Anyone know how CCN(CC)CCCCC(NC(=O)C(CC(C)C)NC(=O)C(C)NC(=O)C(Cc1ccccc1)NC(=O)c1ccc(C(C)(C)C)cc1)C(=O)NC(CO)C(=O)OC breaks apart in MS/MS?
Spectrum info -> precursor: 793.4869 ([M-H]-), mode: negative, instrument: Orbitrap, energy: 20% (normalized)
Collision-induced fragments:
MAJOR (>30%): 763.4747 [C42H63N6O7-] 793.4829 [C43H65N6O8-] | MODERATE (5-30%): 323.1749 [C20H23N2O2-] 365.2543 775.4692 [C43H63N6O7-]
